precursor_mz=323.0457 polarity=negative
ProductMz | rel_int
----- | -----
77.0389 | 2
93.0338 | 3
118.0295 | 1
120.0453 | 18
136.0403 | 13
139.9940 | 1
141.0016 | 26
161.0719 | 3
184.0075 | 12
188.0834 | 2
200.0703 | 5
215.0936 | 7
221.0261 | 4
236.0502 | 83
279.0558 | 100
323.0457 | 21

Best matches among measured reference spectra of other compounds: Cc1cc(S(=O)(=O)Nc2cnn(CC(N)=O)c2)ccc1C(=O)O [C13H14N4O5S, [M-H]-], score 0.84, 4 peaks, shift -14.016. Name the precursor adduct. [M-H]-. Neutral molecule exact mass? 324.0528. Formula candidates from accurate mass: C12H12N4O5S (+0.4 ppm), C20H8N2O3 (-1.6 ppm), C21H6F2N2 (+9.5 ppm); 102 CHNOPSFCl formulas within 10 ppm. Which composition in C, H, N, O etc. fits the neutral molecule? C12H12N4O5S. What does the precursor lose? CO2 (carbon dioxide) to 279.0558. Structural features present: carboxylic acid; amide; sulfonamide; benzene ring; pyrazole. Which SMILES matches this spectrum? Cn1ncc(NS(=O)(=O)c2ccc(C(N)=O)cc2)c1C(=O)O. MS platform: Bruker timsTOF Pro 2. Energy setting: stepped 20/40/60 eV. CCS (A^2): 158.1.
